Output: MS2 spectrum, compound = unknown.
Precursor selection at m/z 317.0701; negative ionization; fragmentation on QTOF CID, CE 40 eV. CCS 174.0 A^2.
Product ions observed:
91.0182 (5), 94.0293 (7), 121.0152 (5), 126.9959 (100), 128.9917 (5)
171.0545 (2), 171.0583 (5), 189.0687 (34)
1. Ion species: [M-H]-
2. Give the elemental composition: C16H15ClN2O3
3. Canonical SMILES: O=C(c1ccncc1O)N1CCC(Oc2cccc(Cl)c2)C1
